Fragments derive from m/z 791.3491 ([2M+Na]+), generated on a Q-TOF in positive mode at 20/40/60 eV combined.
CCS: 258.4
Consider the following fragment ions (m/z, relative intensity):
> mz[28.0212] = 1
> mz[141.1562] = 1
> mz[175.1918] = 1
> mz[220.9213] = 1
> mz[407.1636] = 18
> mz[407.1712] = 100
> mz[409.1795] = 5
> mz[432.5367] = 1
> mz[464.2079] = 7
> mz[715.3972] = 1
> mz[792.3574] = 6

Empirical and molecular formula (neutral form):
C20H24N4O4
Detected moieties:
amide; lactam; methoxy; benzene ring; pyrazole
Annotated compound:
1-(4-methoxyphenyl)-5-oxo-N-{1-[(oxolan-2-yl)methyl]-1H-pyrazol-4-yl}pyrrolidine-3-carboxamide
Structure, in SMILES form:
COc1ccc(N2CC(C(=O)Nc3cnn(CC4CCCO4)c3)CC2=O)cc1
